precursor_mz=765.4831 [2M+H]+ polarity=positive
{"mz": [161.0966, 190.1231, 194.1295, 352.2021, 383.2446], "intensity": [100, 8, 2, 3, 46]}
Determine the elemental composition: C22H30N4O2
Rings/DBs: 10
Detected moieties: lactam, secondary amine, benzene ring, pyrazole
Structure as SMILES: Cc1c(C2C(CNCc3cccc4c3OC(C)(C)C4)CC(=O)N2C)cnn1C
Which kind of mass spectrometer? Bruker timsTOF Pro 2
Energy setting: 40 eV
Collision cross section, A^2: 283.5
